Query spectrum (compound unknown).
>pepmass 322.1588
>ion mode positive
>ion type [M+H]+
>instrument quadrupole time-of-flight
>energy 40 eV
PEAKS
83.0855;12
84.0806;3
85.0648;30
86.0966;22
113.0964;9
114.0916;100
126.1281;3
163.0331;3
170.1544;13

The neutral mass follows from [M+H]+ as 322.1588 - 1.0073 = 321.1515 Da.
Of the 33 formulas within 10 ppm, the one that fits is C16H23N3O2S (+1.3 ppm, RDBE 7).
Which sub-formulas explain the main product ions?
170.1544 C10H20NO+, loss of C6H4N2OS
114.0916 C6H12NO+, loss of C10H12N2OS
86.0966 C5H12N+, loss of C11H12N2O2S
85.0648 C5H9O+, loss of C11H15N3OS
83.0855 C6H11+, loss of C10H13N3O2S
Observed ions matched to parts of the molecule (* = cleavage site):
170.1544 *CN(CC)C1CCOC(C)(C)C1
Result: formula C16H23N3O2S, SMILES CCN(Cc1nc(-c2ccsc2)no1)C1CCOC(C)(C)C1
Stereochemistry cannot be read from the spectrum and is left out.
